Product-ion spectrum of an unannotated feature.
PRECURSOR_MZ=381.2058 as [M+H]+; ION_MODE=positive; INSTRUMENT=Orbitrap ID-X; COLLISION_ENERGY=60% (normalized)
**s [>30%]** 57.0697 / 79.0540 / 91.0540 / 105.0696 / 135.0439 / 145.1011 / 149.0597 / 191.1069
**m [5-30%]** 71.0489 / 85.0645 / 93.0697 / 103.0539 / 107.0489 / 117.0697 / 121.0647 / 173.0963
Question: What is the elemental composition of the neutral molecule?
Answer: C24H28O4
Question: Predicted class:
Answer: Furanones
Question: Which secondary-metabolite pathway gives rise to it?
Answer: Polyketides / Cyclic polyketides
Question: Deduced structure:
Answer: CCCC=C1OC(=O)C2=C1CCC1C3C=C4C(=O)OC(=CCCC)C4(CC3)C21
Question: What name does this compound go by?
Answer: Levistilide A
Question: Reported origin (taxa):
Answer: Ligusticum striatum, Ligusticum sinense, Ligusticum porteri and 5 more
